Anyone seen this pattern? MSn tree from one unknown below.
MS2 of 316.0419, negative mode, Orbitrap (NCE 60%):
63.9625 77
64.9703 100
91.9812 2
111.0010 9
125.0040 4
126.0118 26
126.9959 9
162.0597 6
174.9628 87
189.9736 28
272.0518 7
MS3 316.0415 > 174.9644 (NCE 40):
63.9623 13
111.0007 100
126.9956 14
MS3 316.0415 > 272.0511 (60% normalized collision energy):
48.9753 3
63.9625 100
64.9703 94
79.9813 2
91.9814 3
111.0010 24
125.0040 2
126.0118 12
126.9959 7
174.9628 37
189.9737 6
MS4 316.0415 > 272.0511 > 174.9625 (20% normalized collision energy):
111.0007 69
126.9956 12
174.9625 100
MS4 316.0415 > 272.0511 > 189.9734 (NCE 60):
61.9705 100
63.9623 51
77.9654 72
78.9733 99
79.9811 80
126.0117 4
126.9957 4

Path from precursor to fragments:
C13H15ClNO4S- -(CO2)-> C12H15ClNO2S- -(C6H11N)-> C6H4ClO2S-
C13H15ClNO4S- -(CO2)-> C12H15ClNO2S- -(C6H10)-> C6H5ClNO2S-
Adduct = [M-H]-
Formula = C13H16ClNO4S
Smiles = O=C(O)CC1CCCCN1S(=O)(=O)c1ccc(Cl)cc1
